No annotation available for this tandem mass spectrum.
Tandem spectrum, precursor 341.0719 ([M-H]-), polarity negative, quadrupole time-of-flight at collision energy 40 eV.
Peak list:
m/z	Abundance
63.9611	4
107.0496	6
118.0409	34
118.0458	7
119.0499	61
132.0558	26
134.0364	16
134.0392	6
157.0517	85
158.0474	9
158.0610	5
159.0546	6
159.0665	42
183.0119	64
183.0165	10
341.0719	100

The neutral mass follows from [M-H]- as 341.0719 + 1.0073 = 342.0792 Da.
formula_candidates=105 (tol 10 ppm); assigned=C16H14N4O3S; error=+1.5 ppm; rdbe=12
The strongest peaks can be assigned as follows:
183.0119 C8H7O3S-, loss of C8H6N4
159.0665 C8H7N4-, loss of C8H6O3S
157.0517 C8H5N4-, loss of C8H8O3S
119.0499 C8H7O-, loss of C8H6N4O2S
107.0496 C7H7O-, loss of C9H6N4O2S
63.9611 O2S-, loss of C16H13N4O
Substructures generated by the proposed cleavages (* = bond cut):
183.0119 *S(=O)(=O)c1ccc2c(c1)CCO2
159.0665 *Nc1cccnc1-n1cccn1
157.0517 *Nc1cccnc1-n1cccn1
119.0499 *c1ccc2c(c1)CCO2
All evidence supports C16H14N4O3S with the connectivity O=S(=O)(Nc1cccnc1-n1cccn1)c1ccc2c(c1)CCO2.
